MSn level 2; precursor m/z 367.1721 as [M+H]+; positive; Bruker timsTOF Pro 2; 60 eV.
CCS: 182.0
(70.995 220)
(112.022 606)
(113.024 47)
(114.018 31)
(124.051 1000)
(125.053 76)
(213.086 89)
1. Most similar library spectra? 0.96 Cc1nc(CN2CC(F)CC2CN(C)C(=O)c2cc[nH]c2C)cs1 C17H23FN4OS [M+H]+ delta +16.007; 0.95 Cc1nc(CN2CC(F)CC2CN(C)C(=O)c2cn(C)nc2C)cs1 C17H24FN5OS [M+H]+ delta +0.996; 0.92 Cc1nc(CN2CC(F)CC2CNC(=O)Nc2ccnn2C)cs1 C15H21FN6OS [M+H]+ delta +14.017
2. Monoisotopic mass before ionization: 366.1638
3. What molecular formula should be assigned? C16H23FN6OS
4. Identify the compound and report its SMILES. Cc1nc(CN2CC(F)CC2CN(C)C(=O)c2cnn(C)c2N)cs1
